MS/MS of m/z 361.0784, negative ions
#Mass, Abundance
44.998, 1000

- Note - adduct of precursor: [M+Cl]-
- Formulas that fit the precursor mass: C18H18N2O2S (+0.3 ppm), C16H12F2N6 (-0.5 ppm), C10H19F5N2O2S (+0.8 ppm), C13H13F3N6O (-4.0 ppm), C16H23O3PS (-4.8 ppm); 31 CHNOPSFCl formulas within 5 ppm
- What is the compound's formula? C18H18N2O2S
- Calc. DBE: 11
- Instrument: Orbitrap ID-X
- Energy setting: NCE 60%
